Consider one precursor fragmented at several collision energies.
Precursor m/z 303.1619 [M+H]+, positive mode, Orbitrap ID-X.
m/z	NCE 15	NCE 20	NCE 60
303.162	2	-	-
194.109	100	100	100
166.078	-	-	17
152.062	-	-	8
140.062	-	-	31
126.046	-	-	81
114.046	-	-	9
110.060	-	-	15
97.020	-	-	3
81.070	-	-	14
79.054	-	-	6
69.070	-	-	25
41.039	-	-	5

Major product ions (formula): 194.109 C10H13FN3+; 166.078 C8H9FN3+; 140.062 C6H7FN3+; 126.046 C5H5FN3+; 110.060 C6H8NO+; 81.070 C6H9+; 69.070 C5H9+
So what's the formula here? C16H19FN4O
Enter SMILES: Cc1cnccc1OCC1CCN(c2ncncc2F)CC1
Name: 5-fluoro-4-(4-{[(3-methylpyridin-4-yl)oxy]methyl}piperidin-1-yl)pyrimidine
